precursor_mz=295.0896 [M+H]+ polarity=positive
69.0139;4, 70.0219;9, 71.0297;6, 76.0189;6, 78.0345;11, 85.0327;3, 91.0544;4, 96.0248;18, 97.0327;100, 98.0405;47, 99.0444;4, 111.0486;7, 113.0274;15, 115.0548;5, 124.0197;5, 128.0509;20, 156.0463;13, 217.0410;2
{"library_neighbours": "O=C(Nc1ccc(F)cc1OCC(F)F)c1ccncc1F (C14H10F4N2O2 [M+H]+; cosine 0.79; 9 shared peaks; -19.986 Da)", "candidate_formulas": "C7H12F2N8OS (+0.1 ppm), C8H18Cl2F2N4O (-0.8 ppm), C14H12F2N2O3 (+2.5 ppm); 51 CHNOPSFCl formulas within 10 ppm", "formula": "C14H12F2N2O3", "fragments": "128.0509 C6H7FNO+; 124.0197 C6H3FNO+; 98.0405 C5H5FN+; 97.0327 C5H4FN+; 96.0248 C5H3FN+; 91.0544 C7H7+", "rdbe": "9", "groups": "amide, methoxy, benzene ring, pyridine, aryl fluoride", "smiles": "COc1cc(OC)c(NC(=O)c2ccncc2F)cc1F", "instrument": "Bruker timsTOF Pro 2", "collision_energy": "60 eV", "ccs": "171.1"}
